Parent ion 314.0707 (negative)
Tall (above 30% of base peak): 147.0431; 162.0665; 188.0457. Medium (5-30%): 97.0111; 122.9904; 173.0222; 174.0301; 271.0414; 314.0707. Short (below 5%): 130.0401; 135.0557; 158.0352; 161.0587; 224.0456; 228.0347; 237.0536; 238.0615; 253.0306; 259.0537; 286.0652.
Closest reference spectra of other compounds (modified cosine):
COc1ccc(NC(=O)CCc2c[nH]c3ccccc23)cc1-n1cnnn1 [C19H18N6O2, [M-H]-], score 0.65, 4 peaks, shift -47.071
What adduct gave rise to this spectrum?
[M-H]-
Formulas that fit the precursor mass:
C13H15ClFN3O3 (-2.0 ppm), C14H13N5O2S (-3.2 ppm), C14H19ClNO3P (-3.6 ppm), C15H19Cl2NO2 (-4.2 ppm), C11H15Cl2N7 (+4.4 ppm); 26 CHNOPSFCl formulas within 5 ppm
Neutral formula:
C14H13N5O2S
Proposed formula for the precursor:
C14H12N5O2S-
What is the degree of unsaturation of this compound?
11
Canonical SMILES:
COc1cc(NC(=O)Cc2cccs2)cc(-n2cnnn2)c1
Instrument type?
Orbitrap ID-X
Collision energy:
30% (normalized)
